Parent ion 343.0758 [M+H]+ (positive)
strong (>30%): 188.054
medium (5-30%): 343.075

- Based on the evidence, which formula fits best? C17H14N2O4S
- Assign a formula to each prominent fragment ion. 188.054 C11H10NS+
- Annotated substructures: carboxylic acid; amide; benzene ring; furan; thiazole
- Putative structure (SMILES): c1(-c2ccccc2)csc(C(C)NC(=O)c2cc(C(=O)O)co2)n1
- What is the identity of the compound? 5-{[1-(4-phenyl-1,3-thiazol-2-yl)ethyl]carbamoyl}furan-3-carboxylic acid
- Instrument: Bruker timsTOF Pro 2
- CE: 20 eV
- Collision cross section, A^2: 181.8
